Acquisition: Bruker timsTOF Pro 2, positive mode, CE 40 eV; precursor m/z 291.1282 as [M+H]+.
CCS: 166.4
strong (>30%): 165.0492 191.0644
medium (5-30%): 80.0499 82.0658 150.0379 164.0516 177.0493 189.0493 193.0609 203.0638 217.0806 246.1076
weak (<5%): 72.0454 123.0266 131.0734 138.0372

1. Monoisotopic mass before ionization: 290.1201
2. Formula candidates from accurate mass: C14H18N4OS (+2.7 ppm), C13H20ClFN2O2 (+4.1 ppm), C6H17ClF2N8O (+9.4 ppm); 29 CHNOPSFCl formulas within 10 ppm
3. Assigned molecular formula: C14H18N4OS
4. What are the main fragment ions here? 217.0806 C12H13N2S+, 203.0638 C11H11N2S+, 191.0644 C10H11N2S+, 177.0493 C9H9N2S+, 165.0492 C8H9N2S+, 150.0379 C8H8NS+, 82.0658 C5H8N+, 80.0499 C5H6N+
5. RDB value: 8
6. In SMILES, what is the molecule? Cc1cccc2nc(N3CCN(CC(N)=O)CC3)sc12
